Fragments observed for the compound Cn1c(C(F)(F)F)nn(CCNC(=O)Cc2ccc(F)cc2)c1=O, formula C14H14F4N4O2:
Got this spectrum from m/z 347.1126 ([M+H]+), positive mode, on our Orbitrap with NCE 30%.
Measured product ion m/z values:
	109.0446	0.28 C7H6F+
	180.0819	0.05 C10H11FNO+
	194.0535	0.57 C6H7F3N3O+
	211.0801	1.00 C6H10F3N4O+
